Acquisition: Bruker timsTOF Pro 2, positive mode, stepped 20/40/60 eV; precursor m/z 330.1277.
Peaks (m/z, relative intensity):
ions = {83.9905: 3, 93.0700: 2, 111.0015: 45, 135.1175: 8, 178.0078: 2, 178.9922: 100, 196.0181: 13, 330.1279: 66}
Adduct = [M+H]+
Formula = C17H19N3O2S
Smiles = O=C(NC1CC2CC1C1CCCC21)c1cnc2sccn2c1=O
